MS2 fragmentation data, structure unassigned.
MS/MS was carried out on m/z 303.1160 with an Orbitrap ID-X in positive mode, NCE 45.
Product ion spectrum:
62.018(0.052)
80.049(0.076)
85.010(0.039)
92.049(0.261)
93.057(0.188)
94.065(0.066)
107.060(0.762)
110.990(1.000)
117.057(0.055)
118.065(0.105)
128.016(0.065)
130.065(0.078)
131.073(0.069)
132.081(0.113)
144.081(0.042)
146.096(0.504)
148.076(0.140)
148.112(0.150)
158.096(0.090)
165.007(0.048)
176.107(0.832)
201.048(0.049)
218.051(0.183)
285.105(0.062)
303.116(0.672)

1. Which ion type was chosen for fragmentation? [M+H]+
2. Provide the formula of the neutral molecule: C16H18N2O2S
3. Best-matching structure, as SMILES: O=C(NC(c1cccnc1)C1CCOCC1)c1ccsc1
